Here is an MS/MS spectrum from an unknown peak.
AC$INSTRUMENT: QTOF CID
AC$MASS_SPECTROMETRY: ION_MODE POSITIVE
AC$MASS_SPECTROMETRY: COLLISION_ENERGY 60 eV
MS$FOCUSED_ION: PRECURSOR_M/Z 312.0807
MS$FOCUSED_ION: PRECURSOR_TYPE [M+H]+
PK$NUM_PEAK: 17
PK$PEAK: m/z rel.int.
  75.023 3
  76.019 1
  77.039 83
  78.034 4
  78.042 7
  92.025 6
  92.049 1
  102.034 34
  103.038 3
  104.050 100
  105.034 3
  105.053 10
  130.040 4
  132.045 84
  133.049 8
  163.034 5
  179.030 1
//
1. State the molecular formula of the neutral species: C16H13N3O2S
2. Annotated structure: c12c(C)c(C)sc1ncn(Cc1nc3ccccc3o1)c2=O
3. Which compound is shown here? 3-[(1,3-benzoxazol-2-yl)methyl]-5,6-dimethyl-3H,4H-thieno[2,3-d]pyrimidin-4-one
